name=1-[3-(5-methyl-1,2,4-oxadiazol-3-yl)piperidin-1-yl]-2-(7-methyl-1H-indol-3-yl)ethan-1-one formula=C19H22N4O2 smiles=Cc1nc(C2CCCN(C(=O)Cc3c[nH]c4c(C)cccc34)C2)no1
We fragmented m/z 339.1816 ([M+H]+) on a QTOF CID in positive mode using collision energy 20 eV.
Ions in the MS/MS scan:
DOMINANT: 168.114 [C8H14N3O+] 339.182 [C19H23N4O2+] | INTERMEDIATE: 144.081 [C10H10N+] 172.076 [C11H10NO+]
